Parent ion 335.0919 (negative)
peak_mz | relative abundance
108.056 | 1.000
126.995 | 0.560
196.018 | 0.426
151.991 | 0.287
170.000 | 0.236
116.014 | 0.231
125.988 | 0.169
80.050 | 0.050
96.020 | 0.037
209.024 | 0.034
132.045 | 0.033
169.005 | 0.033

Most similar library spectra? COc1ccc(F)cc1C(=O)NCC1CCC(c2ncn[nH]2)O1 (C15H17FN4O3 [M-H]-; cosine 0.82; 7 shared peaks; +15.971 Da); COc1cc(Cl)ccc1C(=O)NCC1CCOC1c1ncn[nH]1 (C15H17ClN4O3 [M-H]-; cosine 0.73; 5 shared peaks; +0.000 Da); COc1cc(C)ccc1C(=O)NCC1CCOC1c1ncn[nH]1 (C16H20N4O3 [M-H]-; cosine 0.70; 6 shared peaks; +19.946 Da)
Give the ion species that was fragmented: [M-H]-
Formula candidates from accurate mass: C15H17ClN4O3 (+0.8 ppm), C12H21Cl2F3N2O (+2.6 ppm), C14H25O3PS2 (+2.7 ppm), C10H23ClF2N4S2 (-8.6 ppm); 91 CHNOPSFCl formulas within 10 ppm
Which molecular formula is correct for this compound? C15H17ClN4O3
Interpreted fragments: 196.018 C9H7ClNO2-, 170.000 C7H5ClNO2-, 151.991 C7H3ClNO-, 126.995 C6H4ClO-, 116.014 C7H2NO-, 108.056 C5H6N3-, 96.020 C3H2N3O-, 80.050 C5H6N-
Which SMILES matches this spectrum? COc1cc(Cl)ccc1C(=O)NCC1CCC(c2ncn[nH]2)O1
Which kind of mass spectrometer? Bruker timsTOF Pro 2
Collision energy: 60 eV
Collision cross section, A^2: 174.8
